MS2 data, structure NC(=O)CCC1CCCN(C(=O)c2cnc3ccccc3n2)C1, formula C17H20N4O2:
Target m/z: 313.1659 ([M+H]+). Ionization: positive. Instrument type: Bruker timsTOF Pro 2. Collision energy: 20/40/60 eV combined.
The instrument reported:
102.0342 [240] 129.0455 [999][C8H5N2+] 157.0404 [179][C9H5N2O+] 252.1141 [60][C15H14N3O+] 296.1402 [502][C17H18N3O2+] 313.1665 [167][C17H21N4O2+]
Collision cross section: 171.2
